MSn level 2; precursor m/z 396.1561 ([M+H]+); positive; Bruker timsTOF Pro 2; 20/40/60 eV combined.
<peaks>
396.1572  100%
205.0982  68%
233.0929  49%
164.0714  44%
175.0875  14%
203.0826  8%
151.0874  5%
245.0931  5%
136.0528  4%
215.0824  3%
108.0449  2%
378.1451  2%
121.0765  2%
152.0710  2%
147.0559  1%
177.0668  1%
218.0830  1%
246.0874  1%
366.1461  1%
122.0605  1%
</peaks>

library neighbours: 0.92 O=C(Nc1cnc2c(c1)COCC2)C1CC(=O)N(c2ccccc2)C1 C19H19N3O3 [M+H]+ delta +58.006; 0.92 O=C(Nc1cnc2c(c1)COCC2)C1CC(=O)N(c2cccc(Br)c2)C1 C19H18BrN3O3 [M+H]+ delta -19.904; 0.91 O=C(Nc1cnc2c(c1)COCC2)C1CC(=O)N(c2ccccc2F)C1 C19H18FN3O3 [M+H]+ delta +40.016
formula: C21H21N3O5
precursor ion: C21H22N3O5+
smiles: O=C(Nc1cnc2c(c1)COCC2)C1CC(=O)N(c2ccc3c(c2)OCCO3)C1
